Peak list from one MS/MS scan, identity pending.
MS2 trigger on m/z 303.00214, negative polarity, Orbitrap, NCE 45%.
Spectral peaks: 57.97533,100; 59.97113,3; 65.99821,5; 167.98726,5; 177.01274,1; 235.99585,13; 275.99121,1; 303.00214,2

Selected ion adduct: [M-H]-. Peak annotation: 235.99585 C9H6N3OS2-; 167.98726 C5H2N3O2S-; 65.99821 C3NO-. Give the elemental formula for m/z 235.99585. C9H6N3OS2-. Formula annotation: C12H8N4O2S2. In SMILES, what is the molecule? c12c([nH]c(=S)[nH]c1=O)NC(=O)C(C#N)C2c1cccs1.
